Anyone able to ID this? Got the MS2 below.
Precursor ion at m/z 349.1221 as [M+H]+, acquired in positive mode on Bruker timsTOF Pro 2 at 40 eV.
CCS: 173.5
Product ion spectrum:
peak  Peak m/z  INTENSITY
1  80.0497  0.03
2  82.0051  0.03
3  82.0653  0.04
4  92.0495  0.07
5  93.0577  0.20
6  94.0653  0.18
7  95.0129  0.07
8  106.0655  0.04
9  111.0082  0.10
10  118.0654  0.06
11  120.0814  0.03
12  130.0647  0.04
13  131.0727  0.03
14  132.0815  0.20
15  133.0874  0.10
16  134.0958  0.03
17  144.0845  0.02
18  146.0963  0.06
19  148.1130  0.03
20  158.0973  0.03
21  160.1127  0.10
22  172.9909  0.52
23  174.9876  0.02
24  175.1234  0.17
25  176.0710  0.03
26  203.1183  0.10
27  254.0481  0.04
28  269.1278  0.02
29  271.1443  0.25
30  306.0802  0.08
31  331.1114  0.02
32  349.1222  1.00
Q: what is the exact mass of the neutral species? 348.1144
Deduce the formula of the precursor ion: C17H21N2O4S+
What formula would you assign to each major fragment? 271.1443 C16H19N2O2+; 172.9909 C6H5O4S+; 93.0577 C6H7N+
The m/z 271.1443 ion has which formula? C16H19N2O2+
Single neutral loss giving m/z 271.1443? CH2O2S
Formula: C17H20N2O4S
What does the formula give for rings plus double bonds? 9
Functional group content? amide, pyridine, piperidine, furan
Inferred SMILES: CS(=O)(=O)c1ccc(C(=O)N2CCC(Cc3cccnc3)CC2)o1
